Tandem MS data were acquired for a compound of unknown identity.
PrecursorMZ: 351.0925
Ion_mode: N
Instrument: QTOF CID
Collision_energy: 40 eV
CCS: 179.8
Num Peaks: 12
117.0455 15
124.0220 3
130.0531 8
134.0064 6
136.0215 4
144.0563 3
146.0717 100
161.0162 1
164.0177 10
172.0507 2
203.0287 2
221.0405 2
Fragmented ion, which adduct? [M-H]-
Assigned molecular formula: C18H16N4O2S
Key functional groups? amide; lactam; thioether; benzene ring; imidazole
Please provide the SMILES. O=C(CN1C(=O)CSc2ccccc21)NCc1nc2ccccc2[nH]1
